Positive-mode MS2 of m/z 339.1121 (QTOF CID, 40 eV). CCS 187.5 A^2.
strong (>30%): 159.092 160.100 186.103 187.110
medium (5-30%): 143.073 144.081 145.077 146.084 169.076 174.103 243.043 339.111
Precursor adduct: [M+H]+. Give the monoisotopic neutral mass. 338.1047. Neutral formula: C17H15ClN6. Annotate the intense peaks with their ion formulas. 243.043 C12H8ClN4+, 187.110 C11H13N3+, 186.103 C11H12N3+. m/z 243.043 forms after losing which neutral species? C5H8N2. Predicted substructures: nitrile; pyridine; pyrazole; aryl chloride. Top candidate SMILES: Cc1cc(C)n(-c2ccc(CNc3ncc(C#N)cc3Cl)cn2)n1. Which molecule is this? 5-chloro-6-({[6-(3,5-dimethyl-1H-pyrazol-1-yl)pyridin-3-yl]methyl}amino)pyridine-3-carbonitrile.
